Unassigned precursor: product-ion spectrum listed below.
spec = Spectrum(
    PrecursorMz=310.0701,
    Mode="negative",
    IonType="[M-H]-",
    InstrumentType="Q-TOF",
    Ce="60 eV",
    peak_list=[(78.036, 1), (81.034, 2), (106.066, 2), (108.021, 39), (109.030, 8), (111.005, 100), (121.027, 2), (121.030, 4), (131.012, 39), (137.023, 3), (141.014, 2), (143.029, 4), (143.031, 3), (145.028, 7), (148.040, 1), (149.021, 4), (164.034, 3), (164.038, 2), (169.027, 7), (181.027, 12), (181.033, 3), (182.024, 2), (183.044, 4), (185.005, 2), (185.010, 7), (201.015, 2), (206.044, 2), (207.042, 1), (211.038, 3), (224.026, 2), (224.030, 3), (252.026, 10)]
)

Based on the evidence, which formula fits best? C15H12F3NO3
Proposed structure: c1c(CN(C)C(=O)c2cc(O)cc(O)c2)cc(F)c(F)c1F
